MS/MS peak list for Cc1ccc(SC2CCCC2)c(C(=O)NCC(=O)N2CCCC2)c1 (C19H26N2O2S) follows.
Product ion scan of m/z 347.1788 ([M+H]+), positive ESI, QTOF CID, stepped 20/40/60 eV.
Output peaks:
72.081: 33
123.027: 9
151.022: 23
161.042: 6
163.059: 9
168.094: 14
171.027: 10
175.058: 13
180.048: 5
185.042: 8
186.050: 23
199.058: 6
201.074: 100
203.071: 6
219.084: 26
276.105: 40
Collision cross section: 187.4
